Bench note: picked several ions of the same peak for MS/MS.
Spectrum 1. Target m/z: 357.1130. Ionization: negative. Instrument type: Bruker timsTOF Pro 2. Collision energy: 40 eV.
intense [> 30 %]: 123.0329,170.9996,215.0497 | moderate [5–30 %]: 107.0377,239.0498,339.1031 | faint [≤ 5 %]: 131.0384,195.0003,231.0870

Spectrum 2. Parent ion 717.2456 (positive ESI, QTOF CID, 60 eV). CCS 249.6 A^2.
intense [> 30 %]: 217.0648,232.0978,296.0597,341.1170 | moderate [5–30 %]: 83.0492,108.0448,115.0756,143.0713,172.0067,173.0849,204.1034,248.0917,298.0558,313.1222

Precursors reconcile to 358.1203 from 357.1130 as [M-H]-, 358.1192 from 717.2456 as [2M+H]+.
- Which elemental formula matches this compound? C15H22N2O6S
- Annotate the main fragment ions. from the [M-H]- precursor, 239.0498 C10H11N2O3S-, 215.0497 C8H11N2O3S-, 170.9996 C6H5NO3S-, 123.0329 C6H5NO2-, 107.0377 C6H5NO-
- Proposed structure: CN(C)S(=O)(=O)c1ccc(O)c(NC(=O)CC(C)(C)CC(=O)O)c1
- Name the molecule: 4-{[5-(dimethylsulfamoyl)-2-hydroxyphenyl]carbamoyl}-3,3-dimethylbutanoic acid
